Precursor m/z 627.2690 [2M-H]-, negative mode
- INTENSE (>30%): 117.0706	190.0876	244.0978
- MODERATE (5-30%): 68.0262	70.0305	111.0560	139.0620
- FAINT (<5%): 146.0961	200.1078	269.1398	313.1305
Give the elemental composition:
C16H18N4O3
Main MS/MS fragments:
244.0978 C14H14NO3-, 190.0876 C11H12NO2-, 139.0620 C5H7N4O-, 117.0706 C9H9-, 68.0262 C2H2N3-
Double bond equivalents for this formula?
10
Annotated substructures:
carboxylic acid; amide; benzene ring; pyrrolidine
Which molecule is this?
rac-(3R,4S)-4-phenyl-1-[3-(1H-1,2,3-triazol-1-yl)propanoyl]pyrrolidine-3-carboxylic acid
Write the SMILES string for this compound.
O=C(O)C1CN(C(=O)CCn2ccnn2)CC1c1ccccc1
Which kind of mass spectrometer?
Bruker timsTOF Pro 2
CE:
60 eV
CCS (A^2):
248.1
